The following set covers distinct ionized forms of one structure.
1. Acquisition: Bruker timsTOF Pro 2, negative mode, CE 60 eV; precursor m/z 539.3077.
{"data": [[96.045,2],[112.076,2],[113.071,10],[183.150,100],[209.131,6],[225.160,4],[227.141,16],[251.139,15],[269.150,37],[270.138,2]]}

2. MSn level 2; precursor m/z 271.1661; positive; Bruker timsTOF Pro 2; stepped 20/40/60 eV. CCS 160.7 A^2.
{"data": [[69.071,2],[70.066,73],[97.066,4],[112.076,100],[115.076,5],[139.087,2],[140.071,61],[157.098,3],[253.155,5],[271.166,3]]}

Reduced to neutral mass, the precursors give 270.1575 from 539.3077 as [2M-H]-, 270.1588 from 271.1661 as [M+H]+.
- What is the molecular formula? C13H22N2O4
- Label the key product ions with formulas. from the [M+H]+ precursor, 253.155 C13H21N2O3+, 140.071 C7H10NO2+, 115.076 C6H11O2+, 112.076 C6H10NO+, 70.066 C4H8N+
- Candidate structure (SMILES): CC(=O)N1CCCC1C(=O)NC(C)(C)CCC(=O)O
